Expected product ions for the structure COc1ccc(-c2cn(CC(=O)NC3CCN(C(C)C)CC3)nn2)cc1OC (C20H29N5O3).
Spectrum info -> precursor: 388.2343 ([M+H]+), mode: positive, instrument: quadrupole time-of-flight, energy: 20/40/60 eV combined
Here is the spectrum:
70.066 44
72.081 86
82.065 334
84.081 117
86.097 62
110.097 253
112.076 161
124.112 136
126.092 187
126.128 247
169.134 999
176.071 53
184.158 274
360.229 286
388.235 848
